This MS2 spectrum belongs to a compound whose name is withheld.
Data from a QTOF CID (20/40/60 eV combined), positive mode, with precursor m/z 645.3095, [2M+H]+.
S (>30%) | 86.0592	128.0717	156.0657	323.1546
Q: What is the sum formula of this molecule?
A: C14H21F3N2O3
Q: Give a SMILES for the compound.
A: CC(=O)N1CC(O)CC1C(=O)N(CCC(F)(F)F)CC1CC1
